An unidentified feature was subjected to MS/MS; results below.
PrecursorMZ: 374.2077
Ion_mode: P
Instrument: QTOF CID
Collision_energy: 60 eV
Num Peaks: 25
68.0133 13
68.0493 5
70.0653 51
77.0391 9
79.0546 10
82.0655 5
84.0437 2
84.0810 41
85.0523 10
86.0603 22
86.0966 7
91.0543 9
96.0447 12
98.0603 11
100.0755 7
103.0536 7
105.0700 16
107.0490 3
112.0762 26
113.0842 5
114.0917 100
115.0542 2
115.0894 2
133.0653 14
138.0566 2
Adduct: [M+H]+
Diagnostic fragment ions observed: 91.0543 = benzyl/tropylium
So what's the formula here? C20H27N3O4
Groups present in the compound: amide; tertiary amine; benzene ring; morpholine
Canonical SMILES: CCc1noc(C)c1C(=O)NCc1cccc(OCCN2CCOCC2)c1
